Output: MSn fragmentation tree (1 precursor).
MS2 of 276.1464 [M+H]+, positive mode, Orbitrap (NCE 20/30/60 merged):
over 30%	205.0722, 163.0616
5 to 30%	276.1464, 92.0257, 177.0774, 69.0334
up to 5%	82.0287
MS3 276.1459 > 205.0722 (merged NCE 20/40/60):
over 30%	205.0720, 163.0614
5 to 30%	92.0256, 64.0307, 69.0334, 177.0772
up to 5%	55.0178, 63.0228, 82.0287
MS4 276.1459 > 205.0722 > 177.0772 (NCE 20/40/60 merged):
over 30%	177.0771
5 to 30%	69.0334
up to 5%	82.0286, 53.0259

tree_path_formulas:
C13H18N5O2+ -(C4H9N)-> C9H9N4O2+ -(CO)-> C8H9N4O+
1. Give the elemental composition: C13H17N5O2
2. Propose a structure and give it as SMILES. COc1ccc2nnc(CCC(=O)N3CCCC3)n2n1
